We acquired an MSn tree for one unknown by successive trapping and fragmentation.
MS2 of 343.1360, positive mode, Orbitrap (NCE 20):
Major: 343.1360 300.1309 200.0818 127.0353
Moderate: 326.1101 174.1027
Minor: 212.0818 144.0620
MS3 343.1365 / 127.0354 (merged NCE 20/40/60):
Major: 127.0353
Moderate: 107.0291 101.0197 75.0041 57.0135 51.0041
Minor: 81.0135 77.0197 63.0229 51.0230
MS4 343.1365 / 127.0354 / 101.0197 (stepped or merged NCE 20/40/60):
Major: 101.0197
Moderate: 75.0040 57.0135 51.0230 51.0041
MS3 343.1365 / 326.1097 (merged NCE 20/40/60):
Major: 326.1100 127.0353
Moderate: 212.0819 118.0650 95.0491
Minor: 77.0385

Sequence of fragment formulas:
C18H17F2N4O+, minus C11H12N4O gives C7H5F2+, minus C2H2 gives C5H3F2+
C18H17F2N4O+, minus H3N gives C18H14F2N3O+
Adduct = [M+H]+
Formula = C18H16F2N4O
Smiles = Cc1cc(NC(=O)NCc2ccc(F)c(F)c2)nn1-c1ccccc1
Name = 1-[(3,4-difluorophenyl)methyl]-3-(5-methyl-1-phenyl-1H-pyrazol-3-yl)urea
